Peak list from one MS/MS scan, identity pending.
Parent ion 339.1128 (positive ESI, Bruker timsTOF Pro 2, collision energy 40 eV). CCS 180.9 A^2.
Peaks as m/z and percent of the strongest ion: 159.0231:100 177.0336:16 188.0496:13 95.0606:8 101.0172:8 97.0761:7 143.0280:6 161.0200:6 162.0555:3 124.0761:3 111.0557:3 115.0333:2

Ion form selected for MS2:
[M+H]+
Which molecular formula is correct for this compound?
C14H18N4O4S
Functional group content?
amide, methoxy, sulfonamide, benzene ring, imidazole
Putative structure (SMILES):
COc1cccc(NC(=O)CNS(=O)(=O)c2cn(C)c(C)n2)c1
What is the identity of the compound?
2-(1,2-dimethyl-1H-imidazole-4-sulfonamido)-N-(3-methoxyphenyl)acetamide
